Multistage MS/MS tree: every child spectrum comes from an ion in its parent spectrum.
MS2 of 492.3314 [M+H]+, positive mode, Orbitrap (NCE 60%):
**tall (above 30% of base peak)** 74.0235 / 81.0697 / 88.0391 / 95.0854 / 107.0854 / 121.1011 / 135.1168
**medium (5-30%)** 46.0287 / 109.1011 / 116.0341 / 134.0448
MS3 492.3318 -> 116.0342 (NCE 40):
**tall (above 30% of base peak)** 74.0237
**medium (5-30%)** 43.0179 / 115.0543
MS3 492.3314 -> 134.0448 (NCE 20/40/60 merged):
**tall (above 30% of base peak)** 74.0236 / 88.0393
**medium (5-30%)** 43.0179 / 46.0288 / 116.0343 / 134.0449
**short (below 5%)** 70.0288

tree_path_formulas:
C28H46NO6+ -(C24H40O3)-> C4H6NO3+
C28H46NO6+ -(C24H38O2)-> C4H8NO4+
Question: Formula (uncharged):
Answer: C28H45NO6
Question: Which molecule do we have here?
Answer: alpha-2,3-sialyltransferase-IN-1
Question: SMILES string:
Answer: C1CC(C(C)CCC(=O)O)C2(C)CCC3C(CCC4CC(OC(=O)C(N)CC(=O)O)CCC43C)C12
